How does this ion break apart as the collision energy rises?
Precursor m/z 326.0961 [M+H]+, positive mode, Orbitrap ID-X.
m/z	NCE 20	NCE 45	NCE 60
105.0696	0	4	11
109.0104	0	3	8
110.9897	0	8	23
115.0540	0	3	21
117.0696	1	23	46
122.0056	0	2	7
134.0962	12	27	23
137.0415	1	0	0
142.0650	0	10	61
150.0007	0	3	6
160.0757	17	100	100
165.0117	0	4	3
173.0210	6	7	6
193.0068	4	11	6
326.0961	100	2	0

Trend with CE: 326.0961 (C17H16N3O2S+) dominant early, 160.0757 (C10H10NO+) dominant late.
{"formula": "C17H15N3O2S", "smiles": "O=C(Cc1nnc(-c2ccsc2)o1)N1CCc2ccccc2C1", "name": "1-(1,2,3,4-TETRAHYDROISOQUINOLIN-2-YL)-2-[5-(THIOPHEN-3-YL)-1,3,4-OXADIAZOL-2-YL]ETHAN-1-ONE"}
